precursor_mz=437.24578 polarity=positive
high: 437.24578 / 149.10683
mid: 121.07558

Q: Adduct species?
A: [M+H]+
Q: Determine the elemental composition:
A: C24H29FN6O
Q: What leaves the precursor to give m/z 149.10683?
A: C15H17FN4O
Q: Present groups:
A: methoxy; tertiary amine; benzene ring; piperazine; pyrazole; pyrimidine; aryl fluoride
Q: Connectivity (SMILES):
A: COc1ccc(-c2ncnc(N3CCN(Cc4c5c(nn4C)CCCC5)CC3)c2F)cc1
Q: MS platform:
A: Orbitrap ID-X
Q: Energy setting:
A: NCE 20/30/60 merged
